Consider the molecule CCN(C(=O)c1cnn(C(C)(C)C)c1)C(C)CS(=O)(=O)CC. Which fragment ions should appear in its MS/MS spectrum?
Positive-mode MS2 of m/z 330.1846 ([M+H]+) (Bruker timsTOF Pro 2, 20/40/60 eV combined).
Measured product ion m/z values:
mz = 72.0810 86.0965 95.0243 151.0869 180.1060 274.1217 330.1849
abundance = 0.04 0.02 1.00 0.49 0.23 0.04 0.06
